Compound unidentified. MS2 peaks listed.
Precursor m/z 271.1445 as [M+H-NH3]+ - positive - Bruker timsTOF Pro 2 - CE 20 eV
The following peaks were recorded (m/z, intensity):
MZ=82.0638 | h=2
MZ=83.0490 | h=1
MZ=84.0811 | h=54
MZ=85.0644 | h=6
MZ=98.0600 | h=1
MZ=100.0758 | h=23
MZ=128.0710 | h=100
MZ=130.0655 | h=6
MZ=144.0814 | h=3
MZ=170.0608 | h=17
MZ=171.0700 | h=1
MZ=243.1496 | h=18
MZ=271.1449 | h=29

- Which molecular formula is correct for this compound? C16H21N3O2
- Name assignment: (2R)-2-amino-1-(3-hydroxypiperidin-1-yl)-3-(1H-indol-3-yl)propan-1-one
- Tentative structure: NC(Cc1c[nH]c2ccccc12)C(=O)N1CCCC(O)C1
